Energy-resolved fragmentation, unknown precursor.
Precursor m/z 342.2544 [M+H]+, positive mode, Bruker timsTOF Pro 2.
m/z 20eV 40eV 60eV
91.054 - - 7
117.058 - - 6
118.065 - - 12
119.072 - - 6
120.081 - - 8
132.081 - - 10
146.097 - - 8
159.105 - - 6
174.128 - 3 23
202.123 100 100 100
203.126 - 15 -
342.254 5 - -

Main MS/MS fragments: 202.123 C13H16NO+; 174.128 C12H16N+; 132.081 C9H10N+; 118.065 C8H8N+
Which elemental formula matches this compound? C21H31N3O
Assigned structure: O=C(c1ccc(N2CCCCCC2)cc1)N(C1CCNCC1)C1CC1
What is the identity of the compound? 4-(azepan-1-yl)-N-cyclopropyl-N-(piperidin-4-yl)benzamide
